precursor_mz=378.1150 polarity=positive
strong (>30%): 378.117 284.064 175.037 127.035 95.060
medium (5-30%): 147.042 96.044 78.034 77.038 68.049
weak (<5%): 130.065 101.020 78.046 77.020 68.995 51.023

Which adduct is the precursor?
[M]+
What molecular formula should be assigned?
C20H18N4O2S
Assign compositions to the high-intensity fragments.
95.060 C5H7N2+, 77.038 C6H5+, 68.049 C4H6N+
MS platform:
Orbitrap ID-X, MSn scans merged into one pseudo-MS2
CE:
stepped or merged NCE 20/30/40/60
